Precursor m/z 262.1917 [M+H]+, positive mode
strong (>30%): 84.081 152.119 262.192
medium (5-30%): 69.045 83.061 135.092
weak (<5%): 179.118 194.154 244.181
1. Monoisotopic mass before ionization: 261.1841
2. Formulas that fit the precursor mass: C15H23N3O (+1.2 ppm), C12H24FN3O2 (-3.2 ppm), C13H28NO2P (-5.1 ppm), C14H28ClNO (-5.8 ppm); 5 CHNOPSFCl formulas within 10 ppm
3. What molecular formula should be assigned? C15H23N3O
4. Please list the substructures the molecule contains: amide; piperidine; imidazole
5. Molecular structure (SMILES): O=C(CCC1CCC1)N1CCCCC1c1ncc[nH]1
6. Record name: 3-cyclobutyl-1-[2-(1H-imidazol-2-yl)piperidin-1-yl]propan-1-one
7. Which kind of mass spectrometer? Bruker timsTOF Pro 2
8. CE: 20 eV
9. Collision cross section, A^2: 166.9
